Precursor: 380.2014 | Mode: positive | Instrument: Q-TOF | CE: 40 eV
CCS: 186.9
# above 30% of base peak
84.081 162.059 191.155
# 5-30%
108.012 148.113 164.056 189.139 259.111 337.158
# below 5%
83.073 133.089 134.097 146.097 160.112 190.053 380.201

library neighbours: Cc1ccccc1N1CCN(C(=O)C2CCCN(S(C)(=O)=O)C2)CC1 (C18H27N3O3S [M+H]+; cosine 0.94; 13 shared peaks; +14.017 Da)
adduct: [M+H]+
formula: C19H29N3O3S
precursor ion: C19H30N3O3S+
diagnostic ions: 84.081 = tetrahydropyridinium (piperidine type)
smiles: Cc1cccc(N2CCN(C(=O)C3CCCN(S(C)(=O)=O)C3)CC2)c1C
